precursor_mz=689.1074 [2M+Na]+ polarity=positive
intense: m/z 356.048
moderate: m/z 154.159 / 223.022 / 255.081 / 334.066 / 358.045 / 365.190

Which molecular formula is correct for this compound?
C15H12FN3O3S
Instrument:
Bruker timsTOF Pro 2
Which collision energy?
40 eV
CCS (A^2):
248.5
